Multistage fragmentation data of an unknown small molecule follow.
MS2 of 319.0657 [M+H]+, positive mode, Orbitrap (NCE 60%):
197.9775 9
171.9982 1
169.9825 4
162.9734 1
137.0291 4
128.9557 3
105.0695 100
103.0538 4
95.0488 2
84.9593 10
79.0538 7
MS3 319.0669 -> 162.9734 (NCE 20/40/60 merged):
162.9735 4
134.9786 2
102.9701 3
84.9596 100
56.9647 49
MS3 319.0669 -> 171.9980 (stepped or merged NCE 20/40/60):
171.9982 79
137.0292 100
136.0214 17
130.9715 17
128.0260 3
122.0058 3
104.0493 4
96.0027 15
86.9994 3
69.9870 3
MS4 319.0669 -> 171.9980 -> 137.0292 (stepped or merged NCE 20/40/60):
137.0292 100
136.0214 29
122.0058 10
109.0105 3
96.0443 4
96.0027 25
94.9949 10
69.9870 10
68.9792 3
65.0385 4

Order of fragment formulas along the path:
C16H16ClN2OS+ -(C9H9NO)-> C7H7ClNS+ -(Cl)-> C7H7NS+
What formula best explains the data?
C16H15ClN2OS
Assigned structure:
Cc1ccc(CNC(=O)c2cc3sc(Cl)cc3n2C)cc1
Any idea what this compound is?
GNF-Pf-3298
